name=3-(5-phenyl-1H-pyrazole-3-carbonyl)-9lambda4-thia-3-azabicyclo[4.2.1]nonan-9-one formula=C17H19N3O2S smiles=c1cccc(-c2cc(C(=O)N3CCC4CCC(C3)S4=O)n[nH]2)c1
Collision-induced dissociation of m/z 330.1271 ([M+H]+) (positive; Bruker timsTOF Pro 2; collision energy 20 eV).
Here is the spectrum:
minor [below 5%]: 91.055 [C7H7+],110.097 [C7H12N+],160.081 [C7H14NOS+],278.130 [C17H16N3O+]. moderate [5-30%]: 125.043 [C7H9S+],142.070 [C7H12NS+],188.083 [C10H10N3O+],200.083 [C11H10N3O+],280.146 [C17H18N3O+],294.107. major [above 30% of base peak]: 171.056 [C10H7N2O+],312.117 [C17H18N3OS+],330.128 [C17H20N3O2S+].
CCS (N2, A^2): 180.1
